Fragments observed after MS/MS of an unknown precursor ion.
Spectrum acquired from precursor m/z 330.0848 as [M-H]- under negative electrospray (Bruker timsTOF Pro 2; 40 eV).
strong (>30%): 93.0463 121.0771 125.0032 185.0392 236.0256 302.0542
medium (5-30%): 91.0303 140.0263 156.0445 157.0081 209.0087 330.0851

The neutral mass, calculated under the [M-H]- assumption, is 330.0848 + 1.0073 = 331.0921 Da.
Neutral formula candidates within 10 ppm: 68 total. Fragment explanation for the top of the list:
C13H19FN3O2PS +0.3 ppm, 97%
C12H15F2N5O2S +1.9 ppm, 100%
C7H16ClF2N9S +4.5 ppm, 92%
C12H15F2N5O2S (+1.9 ppm, RDBE 7) gives the best fit to the product ions.
Fragment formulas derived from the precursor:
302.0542 C10H10F2N5O2S-, loss of ethylene (C2H4)
236.0256 C8H6N5O2S-, loss of C4H8F2
185.0392 C7H9N2O2S-, loss of C5H5F2N3
121.0771 C7H9N2-, loss of C5H5F2N3O2S
93.0463 C5H5N2-, loss of C7H9F2N3O2S
Cleavage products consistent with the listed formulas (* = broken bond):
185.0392 *S(=O)(=O)c1cnn(C2CCC2)c1
121.0771 *c1cnn(C2CCC2)c1
Final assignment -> 1-cyclobutyl-N-[3-(difluoromethyl)-1-methyl-1H-pyrazol-4-yl]-1H-pyrazole-4-sulfonamide, C12H15F2N5O2S, Cn1cc(NS(=O)(=O)c2cnn(C3CCC3)c2)c(C(F)F)n1
